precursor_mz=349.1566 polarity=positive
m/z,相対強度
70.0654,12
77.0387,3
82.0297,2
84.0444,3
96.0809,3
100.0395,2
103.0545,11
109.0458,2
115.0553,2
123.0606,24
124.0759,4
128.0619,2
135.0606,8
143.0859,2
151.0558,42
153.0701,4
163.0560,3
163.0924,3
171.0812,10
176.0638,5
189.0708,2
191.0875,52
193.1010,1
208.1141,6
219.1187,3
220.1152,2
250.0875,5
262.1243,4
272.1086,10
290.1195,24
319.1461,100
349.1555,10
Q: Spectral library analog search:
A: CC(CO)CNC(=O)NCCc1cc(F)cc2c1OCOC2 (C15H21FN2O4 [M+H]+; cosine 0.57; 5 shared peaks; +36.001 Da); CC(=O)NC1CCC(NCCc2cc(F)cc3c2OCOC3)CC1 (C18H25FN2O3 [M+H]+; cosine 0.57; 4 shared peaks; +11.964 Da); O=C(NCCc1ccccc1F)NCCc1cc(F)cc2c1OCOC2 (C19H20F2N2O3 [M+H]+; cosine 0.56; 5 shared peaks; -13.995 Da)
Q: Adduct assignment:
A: [M+H]+
Q: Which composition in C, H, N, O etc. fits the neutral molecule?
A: C18H21FN2O4
Q: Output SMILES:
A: O1COc2c(CCNC(=O)C3CC(=O)N(C4CC4)C3)cc(F)cc2C1
Q: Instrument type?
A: Bruker timsTOF Pro 2
Q: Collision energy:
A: 20/40/60 eV combined
Q: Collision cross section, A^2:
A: 170.6
